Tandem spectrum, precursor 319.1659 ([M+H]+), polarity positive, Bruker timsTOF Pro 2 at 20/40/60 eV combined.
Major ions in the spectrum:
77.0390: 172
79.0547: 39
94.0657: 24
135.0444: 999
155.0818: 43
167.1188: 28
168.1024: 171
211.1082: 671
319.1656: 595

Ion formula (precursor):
C17H23N2O4+
Main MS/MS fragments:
211.1082 C10H15N2O3+; 135.0444 C8H7O2+; 77.0390 C6H5+
Which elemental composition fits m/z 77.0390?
C6H5+
Deduce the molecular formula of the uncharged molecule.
C17H22N2O4
Calculate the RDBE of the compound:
8
Structure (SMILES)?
O=C(c1occ2c1CCC2)N1CCC2(CC1)CC(O)CNC2=O
Q: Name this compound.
9-{4H,5H,6H-cyclopenta[c]furan-1-carbonyl}-4-hydroxy-2,9-diazaspiro[5.5]undecan-1-one
